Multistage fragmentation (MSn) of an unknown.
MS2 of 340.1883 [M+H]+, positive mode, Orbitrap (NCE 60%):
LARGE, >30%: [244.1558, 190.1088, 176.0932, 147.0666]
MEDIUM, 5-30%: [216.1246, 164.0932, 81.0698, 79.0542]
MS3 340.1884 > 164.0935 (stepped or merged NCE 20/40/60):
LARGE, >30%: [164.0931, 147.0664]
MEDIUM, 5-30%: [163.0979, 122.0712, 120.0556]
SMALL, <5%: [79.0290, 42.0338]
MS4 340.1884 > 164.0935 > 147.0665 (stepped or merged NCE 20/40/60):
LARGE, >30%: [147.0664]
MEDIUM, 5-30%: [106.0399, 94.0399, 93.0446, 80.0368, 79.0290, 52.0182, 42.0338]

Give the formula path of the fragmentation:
C17H22N7O+ -(C10H12N2O)-> C7H10N5+ -(H3N)-> C7H7N4+
FORMULA: C17H21N7O
SMILES: Cc1nc(N2CCC(Cn3cnccc3=O)CC2)c2cnn(C)c2n1
